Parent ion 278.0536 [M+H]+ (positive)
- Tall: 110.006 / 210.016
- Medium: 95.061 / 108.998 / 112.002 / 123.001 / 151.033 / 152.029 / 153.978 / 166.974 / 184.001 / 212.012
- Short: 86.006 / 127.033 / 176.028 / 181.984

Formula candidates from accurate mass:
C11H11N5S2 (+2.7 ppm), C7H16FNO5S2 (+3.4 ppm), C7H17ClNO6P (-6.8 ppm), C7H9ClFN7O2 (-9.8 ppm); 42 CHNOPSFCl formulas within 10 ppm
State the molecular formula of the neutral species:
C11H11N5S2
Peak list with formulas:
210.016 C8H8N3S2+, 152.029 C6H6N3S+, 110.006 C5H4NS+, 108.998 C5H3NS+, 95.061 C5H7N2+
Structural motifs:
thioether, thiophene, pyrazole
Canonical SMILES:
c1csc(-c2nnc(SCCn3cccn3)[nH]2)c1
Which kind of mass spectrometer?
Bruker timsTOF Pro 2
Which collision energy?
40 eV
Collision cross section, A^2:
157.0
